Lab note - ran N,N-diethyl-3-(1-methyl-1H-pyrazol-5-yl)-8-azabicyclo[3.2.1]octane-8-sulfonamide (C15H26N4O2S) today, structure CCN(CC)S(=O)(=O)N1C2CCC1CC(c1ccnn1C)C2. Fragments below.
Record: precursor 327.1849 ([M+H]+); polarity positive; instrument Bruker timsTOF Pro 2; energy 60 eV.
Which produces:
149.1080 = 28
123.0924 = 999
109.0769 = 281
95.0613 = 199
83.0612 = 157
82.0659 = 41
80.0504 = 29
CCS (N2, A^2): 177.1
